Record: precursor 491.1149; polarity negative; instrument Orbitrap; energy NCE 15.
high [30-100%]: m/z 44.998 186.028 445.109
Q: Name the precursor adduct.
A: [M+HCOO]-
Q: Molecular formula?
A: C22H15F5N4O
Q: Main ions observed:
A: 445.109 C22H14F5N4O-, 186.028 C7H3F3N3-
Q: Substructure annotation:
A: amide; benzene ring; pyridine; imidazole; trifluoromethyl; aryl fluoride
Q: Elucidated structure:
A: O=C(NCc1ccc(F)cc1F)c1ccc(Cn2c(C(F)(F)F)nc3cccnc32)cc1
Q: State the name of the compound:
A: N-[(2,4-DIFLUOROPHENYL)METHYL]-4-{[2-(TRIFLUOROMETHYL)-3H-IMIDAZO[4,5-B]PYRIDIN-3-YL]METHYL}BENZAMIDE
